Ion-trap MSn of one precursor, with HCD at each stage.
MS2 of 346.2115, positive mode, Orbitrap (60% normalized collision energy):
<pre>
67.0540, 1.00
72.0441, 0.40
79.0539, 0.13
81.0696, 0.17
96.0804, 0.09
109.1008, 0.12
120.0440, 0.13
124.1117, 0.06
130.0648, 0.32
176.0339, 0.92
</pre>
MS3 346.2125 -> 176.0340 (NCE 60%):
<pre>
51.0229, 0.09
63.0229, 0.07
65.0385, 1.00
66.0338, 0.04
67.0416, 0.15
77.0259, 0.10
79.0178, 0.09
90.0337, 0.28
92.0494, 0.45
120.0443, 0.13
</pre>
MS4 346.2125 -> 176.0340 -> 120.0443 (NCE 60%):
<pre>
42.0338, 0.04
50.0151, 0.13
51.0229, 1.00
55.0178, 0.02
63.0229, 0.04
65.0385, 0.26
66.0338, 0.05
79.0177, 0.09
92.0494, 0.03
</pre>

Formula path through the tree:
C19H28N3O3+ -(C10H22N2)-> C9H6NO3+ -(C2O2)-> C7H6NO+
adduct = [M+H]+
formula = C19H27N3O3
smiles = COc1ccc(C(=O)N(C)C)cc1NC(=O)N1CCCC1C1CCC1
